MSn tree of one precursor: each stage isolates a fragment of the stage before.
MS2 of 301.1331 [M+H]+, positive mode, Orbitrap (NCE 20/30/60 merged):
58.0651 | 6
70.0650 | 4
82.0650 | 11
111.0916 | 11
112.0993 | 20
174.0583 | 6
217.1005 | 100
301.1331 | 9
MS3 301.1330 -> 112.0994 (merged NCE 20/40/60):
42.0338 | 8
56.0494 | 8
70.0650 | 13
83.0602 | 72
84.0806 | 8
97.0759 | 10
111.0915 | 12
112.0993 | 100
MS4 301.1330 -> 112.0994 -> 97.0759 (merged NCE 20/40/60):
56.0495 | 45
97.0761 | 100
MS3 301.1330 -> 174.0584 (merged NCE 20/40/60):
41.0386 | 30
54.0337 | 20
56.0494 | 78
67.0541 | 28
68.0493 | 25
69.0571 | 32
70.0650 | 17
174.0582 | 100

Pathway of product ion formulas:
C12H21N4O3S+ -(C6H9N2O3S)-> C6H12N2+ -(CH3)-> C5H9N2+
C12H21N4O3S+ -(C5H9N3O)-> C7H12NO2S+
{"formula": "C12H20N4O3S", "smiles": "Cc1nc(CN2CCCN(S(=O)(=O)C3CC3)CC2)no1"}
